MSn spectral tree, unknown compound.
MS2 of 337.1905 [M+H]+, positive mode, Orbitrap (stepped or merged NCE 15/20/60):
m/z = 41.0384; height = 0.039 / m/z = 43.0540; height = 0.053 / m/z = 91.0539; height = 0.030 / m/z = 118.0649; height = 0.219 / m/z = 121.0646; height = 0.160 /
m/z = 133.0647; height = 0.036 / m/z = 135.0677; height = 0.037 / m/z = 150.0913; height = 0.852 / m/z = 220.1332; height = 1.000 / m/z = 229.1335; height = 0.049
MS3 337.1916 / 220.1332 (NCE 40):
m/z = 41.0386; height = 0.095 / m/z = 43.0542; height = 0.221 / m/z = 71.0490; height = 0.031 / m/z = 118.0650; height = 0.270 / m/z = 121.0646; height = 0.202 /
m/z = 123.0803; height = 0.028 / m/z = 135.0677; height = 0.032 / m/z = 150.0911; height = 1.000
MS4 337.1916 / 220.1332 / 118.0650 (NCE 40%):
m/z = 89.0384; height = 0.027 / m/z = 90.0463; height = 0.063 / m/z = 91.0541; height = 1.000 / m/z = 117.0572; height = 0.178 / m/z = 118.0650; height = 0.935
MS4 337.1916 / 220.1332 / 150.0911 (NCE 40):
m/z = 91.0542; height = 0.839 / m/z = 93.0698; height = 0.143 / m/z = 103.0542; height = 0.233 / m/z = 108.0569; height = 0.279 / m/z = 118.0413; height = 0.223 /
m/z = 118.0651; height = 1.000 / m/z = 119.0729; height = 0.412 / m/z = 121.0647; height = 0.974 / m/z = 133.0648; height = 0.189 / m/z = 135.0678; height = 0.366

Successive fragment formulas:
C21H25N2O2+, minus C8H7N gives C13H18NO2+, minus C5H10O2 gives C8H8N+
C21H25N2O2+, minus C8H7N gives C13H18NO2+, minus C4H6O gives C9H12NO+
{"formula": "C21H24N2O2", "smiles": "c1ccc2[nH]cc(C(CNC(=O)C(C)C)c3ccc(OC)cc3)c2c1"}
